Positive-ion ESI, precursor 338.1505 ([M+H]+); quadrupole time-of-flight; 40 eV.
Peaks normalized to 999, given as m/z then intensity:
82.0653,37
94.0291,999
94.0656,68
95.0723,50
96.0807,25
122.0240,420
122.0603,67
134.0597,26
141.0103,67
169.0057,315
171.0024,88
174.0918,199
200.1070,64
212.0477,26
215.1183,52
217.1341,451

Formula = C19H19N3O3
Smiles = Cc1cccc2nc(C3CCN(C(=O)c4ccc(O)cn4)CC3)oc12
Name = 6-[4-(7-methyl-1,3-benzoxazol-2-yl)piperidine-1-carbonyl]pyridin-3-ol
